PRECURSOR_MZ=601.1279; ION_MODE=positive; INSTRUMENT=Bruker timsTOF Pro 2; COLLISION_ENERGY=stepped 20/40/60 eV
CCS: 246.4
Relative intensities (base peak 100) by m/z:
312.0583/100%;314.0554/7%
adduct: [2M+Na]+
neutral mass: 289.0685
formula: C14H12FN3OS
